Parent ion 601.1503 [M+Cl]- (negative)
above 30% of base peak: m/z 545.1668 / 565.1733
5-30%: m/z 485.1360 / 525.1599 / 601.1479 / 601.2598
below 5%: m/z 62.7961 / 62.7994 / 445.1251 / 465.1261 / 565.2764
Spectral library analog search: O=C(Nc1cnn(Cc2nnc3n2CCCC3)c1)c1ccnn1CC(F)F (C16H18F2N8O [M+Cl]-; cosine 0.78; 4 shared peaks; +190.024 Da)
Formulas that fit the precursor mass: C27H35Cl2F3O5 (-0.8 ppm), C19H26F4N10O4S (+2.4 ppm), C27H25F3N8OS (-2.7 ppm), C19H34F3N4O8PS (+3.9 ppm), C23H28ClF5N6O3 (-4.0 ppm); 336 CHNOPSFCl formulas within 5 ppm
MolecularFormula: C27H25F3N8OS
Which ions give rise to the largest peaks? 565.1733 C27H24F3N8OS-, 545.1668 C27H23F2N8OS-, 525.1599 C27H22FN8OS-
From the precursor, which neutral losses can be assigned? ClH (hydrogen chloride) to 565.1733
Deduced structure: N#Cc1cc2cc(CN3CCC(Nc4ncnc5sc(CC(F)(F)F)cc45)CC3)c(O)cc2n1Cc1cn[nH]c1
Instrument: Orbitrap ID-X
Which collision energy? 15% (normalized)
